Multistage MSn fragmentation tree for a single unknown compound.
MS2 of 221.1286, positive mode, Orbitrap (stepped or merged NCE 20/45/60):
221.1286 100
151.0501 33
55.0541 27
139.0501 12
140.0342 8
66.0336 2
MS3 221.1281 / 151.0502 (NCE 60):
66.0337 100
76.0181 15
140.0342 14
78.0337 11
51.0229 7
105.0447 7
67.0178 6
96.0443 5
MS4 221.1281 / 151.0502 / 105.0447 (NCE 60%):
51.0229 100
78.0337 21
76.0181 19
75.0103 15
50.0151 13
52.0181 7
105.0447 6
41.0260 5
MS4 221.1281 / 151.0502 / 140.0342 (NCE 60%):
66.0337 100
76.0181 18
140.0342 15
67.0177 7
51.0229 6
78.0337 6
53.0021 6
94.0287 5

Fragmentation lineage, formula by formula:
C12H17N2O2+, minus C5H10 gives C7H7N2O2+, minus CH2O2 gives C6H5N2+
Adduct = [M+H]+
Formula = C12H16N2O2
Smiles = CC1CCCCN1c1cc(C(=O)O)ccn1
